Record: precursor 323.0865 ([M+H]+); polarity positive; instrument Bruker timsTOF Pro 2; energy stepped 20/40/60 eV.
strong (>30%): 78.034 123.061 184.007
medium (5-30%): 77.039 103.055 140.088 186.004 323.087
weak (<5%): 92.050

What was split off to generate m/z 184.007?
C8H10FN
Formula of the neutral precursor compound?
C15H15FN2O3S
SMILES:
O=C(CS(=O)(=O)c1ccccn1)NCCc1ccc(F)cc1
Compound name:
N-[2-(4-fluorophenyl)ethyl]-2-(pyridine-2-sulfonyl)acetamide
